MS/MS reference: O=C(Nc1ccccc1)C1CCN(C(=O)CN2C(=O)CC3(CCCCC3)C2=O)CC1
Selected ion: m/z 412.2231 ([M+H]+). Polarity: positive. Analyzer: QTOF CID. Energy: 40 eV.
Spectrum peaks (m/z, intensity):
- high [over 30%]: 112.0763,152.1076,180.1027
- mid [5 to 30%]: 84.0812,95.0861,109.1018,123.0809,144.0813,205.1344,208.0979,291.1715
- low [up to 5%]: 94.0656,109.0653,319.1661
Collision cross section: 191.7
